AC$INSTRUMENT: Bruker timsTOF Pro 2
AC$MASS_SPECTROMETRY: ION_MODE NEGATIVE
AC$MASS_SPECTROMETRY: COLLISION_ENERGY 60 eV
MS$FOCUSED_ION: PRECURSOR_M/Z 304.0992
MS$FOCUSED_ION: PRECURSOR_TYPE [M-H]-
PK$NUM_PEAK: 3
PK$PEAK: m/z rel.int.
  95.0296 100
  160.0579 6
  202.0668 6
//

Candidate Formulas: C16H16FNO4 (+0.5 ppm), C9H16FN7O2S (-1.8 ppm), C8H20FN3O6S (+2.6 ppm), C10H18F3NO6 (-7.0 ppm), C16H17ClFN3 (-9.9 ppm); 45 CHNOPSFCl formulas within 10 ppm
Formula: C16H16FNO4
Fragments: 202.0668 C12H9FNO-; 160.0579 C10H7FN-; 95.0296 C6H4F-
Smiles: CCN(C(=O)c1cc(C(=O)O)co1)C(C)c1ccc(F)cc1
